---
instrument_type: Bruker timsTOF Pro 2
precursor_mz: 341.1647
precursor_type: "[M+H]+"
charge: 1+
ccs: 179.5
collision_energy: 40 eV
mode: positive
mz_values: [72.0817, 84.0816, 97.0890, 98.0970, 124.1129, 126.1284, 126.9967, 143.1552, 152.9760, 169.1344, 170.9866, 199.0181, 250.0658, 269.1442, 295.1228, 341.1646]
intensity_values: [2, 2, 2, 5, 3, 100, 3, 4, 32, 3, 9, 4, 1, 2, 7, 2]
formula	C15H24N4O3S
smiles	CCOC(=O)Nc1scnc1C(=O)NCC1CCN(CC)CC1
name	ethyl N-(4-{[(1-ethylpiperidin-4-yl)methyl]carbamoyl}-1,3-thiazol-5-yl)carbamate
